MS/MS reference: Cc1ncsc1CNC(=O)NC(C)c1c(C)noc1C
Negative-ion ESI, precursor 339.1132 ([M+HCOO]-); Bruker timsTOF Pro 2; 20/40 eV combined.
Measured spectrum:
- major, over 30%: 127.034,170.039,293.109
Ion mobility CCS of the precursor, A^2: 179.0
